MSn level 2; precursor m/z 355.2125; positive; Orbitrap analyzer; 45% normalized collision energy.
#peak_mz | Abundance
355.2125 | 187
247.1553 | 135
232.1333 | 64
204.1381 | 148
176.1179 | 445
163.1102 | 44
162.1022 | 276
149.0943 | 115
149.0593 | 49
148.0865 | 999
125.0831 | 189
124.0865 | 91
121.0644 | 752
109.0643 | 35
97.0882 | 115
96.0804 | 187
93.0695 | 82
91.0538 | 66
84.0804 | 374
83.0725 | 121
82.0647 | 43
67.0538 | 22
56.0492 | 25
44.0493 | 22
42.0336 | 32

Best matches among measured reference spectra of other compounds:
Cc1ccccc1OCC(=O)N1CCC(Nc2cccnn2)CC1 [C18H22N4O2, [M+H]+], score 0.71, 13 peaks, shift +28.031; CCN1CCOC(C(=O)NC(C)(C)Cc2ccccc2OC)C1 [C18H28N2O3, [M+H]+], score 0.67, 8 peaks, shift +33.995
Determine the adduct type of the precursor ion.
[M+H]+
Which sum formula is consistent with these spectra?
C20H26N4O2
Can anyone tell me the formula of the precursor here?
C20H27N4O2+
Write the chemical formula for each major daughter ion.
176.1179 C10H14N3+; 148.0865 C8H10N3+; 121.0644 C8H9O+
Diagnostic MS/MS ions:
84.0804 = tetrahydropyridinium (piperidine type)
Identify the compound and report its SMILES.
Cc1cnc(N(C)C2CCCN(C(=O)COc3ccccc3C)C2)nc1
